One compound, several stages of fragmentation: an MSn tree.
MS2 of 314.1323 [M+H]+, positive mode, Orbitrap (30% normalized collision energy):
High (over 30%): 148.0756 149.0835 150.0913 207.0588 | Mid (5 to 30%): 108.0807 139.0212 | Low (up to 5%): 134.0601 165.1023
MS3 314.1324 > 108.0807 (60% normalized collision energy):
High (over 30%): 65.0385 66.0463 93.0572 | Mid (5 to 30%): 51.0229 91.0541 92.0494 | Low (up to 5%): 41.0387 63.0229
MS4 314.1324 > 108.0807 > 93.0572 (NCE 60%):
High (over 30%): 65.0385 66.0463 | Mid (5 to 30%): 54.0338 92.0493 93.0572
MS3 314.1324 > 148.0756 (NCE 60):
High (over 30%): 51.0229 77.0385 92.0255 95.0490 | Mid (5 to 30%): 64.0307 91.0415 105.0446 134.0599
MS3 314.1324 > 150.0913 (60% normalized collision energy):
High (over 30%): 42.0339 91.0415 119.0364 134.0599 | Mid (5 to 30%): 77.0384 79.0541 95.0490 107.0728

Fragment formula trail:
C17H20N3OS+ -(C10H10N2OS)-> C7H10N+ -(CH3)-> C6H7N+
C17H20N3OS+ -(C8H10N2S)-> C9H10NO+
C17H20N3OS+ -(C8H8N2S)-> C9H12NO+
Q: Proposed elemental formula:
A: C17H19N3OS
Q: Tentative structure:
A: COc1ccc(C(C)=NNC(=S)Nc2cccc(C)c2)cc1
